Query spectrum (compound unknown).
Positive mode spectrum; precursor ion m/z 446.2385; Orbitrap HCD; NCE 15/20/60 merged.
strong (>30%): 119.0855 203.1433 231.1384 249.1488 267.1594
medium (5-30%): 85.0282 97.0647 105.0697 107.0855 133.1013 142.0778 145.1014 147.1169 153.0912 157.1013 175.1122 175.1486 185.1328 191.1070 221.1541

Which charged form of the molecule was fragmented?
[M+NH4]+
exact_mass_neutral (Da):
428.2046
Major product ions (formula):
267.1594 C15H23O4+, 249.1488 C15H21O3+, 231.1384 C15H19O2+, 203.1433 C14H19O+, 119.0855 C9H11+
Ion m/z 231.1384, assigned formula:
C15H19O2+
Going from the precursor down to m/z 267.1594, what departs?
C6H13NO5
Q: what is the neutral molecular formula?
C21H32O9
Structure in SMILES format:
C=CC1(C)CC(O)C2C(C)C(=O)OC2C1C(C)=COC1OC(CO)C(O)C(O)C1O
